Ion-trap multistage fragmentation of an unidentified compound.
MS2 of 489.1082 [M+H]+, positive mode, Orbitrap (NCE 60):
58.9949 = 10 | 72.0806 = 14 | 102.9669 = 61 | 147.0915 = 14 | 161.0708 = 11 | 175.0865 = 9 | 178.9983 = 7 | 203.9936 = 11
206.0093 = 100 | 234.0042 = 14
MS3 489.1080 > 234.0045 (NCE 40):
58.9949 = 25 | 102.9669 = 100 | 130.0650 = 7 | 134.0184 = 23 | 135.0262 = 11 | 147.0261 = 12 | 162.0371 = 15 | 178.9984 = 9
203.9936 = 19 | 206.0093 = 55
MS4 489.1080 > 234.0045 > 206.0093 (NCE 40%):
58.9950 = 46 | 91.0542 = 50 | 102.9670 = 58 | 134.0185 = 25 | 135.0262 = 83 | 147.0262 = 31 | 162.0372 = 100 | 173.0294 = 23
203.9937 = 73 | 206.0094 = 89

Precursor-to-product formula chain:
C22H25N4O3S3+ -(C11H17N3O2S)-> C11H8NOS2+ -(CO)-> C10H8NS2+
Molecular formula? C22H24N4O3S3
Predicted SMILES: c1(-c2csc(SCC(=O)Nc3ccccc3N3CCN(S(C)(=O)=O)CC3)n2)ccccc1
